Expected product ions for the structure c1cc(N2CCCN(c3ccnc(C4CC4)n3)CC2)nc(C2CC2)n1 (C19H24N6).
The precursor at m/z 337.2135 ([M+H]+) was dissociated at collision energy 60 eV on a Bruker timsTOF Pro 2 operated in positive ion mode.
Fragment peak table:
dominant (over 30%): [119.061 [C7H7N2+] 148.087 [C8H10N3+] 174.103 [C10H12N3+]]
intermediate (5 to 30%): [80.049 [C5H6N+] 81.044 [C4H5N2+] 82.065 [C5H8N+] 92.050 134.071 [C7H8N3+] 135.092 158.072 [C9H8N3+] 160.087 [C9H10N3+] 176.118 [C10H14N3+]]
CCS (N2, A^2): 175.7
